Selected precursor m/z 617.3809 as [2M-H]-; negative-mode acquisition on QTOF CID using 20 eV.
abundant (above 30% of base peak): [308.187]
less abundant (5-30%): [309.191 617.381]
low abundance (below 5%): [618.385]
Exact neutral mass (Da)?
309.1940
Neutral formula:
C17H27NO4
